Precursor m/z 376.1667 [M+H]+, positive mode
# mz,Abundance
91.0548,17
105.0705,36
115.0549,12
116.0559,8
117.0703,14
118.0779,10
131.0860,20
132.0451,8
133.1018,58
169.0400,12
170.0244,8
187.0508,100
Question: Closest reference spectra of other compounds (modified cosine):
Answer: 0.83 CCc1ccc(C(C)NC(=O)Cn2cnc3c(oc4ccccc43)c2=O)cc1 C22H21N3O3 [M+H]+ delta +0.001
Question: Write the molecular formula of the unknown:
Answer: C22H21N3O3
Question: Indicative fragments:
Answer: 91.0548 = benzyl/tropylium
Question: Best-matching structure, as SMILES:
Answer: n1(CC(=O)NC(C)c2cc(C)ccc2C)cnc2c(oc3ccccc32)c1=O
Question: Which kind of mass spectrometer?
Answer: Bruker timsTOF Pro 2
Question: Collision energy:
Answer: 60 eV
Question: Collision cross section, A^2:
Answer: 197.1
